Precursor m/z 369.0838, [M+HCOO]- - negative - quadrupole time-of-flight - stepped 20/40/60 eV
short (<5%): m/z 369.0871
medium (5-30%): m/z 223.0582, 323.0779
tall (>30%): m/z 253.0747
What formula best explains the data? C13H16ClF3N2O2
Assign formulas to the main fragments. 323.0779 C13H15ClF3N2O2-; 253.0747 C12H14ClN2O2-
Top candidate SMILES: Clc1cc(C(=O)N2CCCCC2C(O)C(F)(F)F)n(C)c1
